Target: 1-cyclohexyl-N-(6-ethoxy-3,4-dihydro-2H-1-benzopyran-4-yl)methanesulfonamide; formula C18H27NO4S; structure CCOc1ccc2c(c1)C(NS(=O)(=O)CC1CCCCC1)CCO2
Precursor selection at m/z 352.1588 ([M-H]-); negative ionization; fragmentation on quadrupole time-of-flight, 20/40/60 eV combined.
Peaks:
{352.1598, 100}(C18H26NO4S-) {295.0885, 67}(C14H17NO4S-) {324.1294, 41}(C16H22NO4S-) {134.0246, 31} {133.0166, 15} {161.0650, 7}(C7H13O2S-) {164.0717, 7}(C9H10NO2-)
Collision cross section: 258.1
